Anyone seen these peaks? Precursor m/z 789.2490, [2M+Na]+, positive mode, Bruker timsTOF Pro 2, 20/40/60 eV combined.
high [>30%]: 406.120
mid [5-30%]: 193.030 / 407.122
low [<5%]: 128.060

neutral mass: 383.1304
formula: C20H21N3O3S
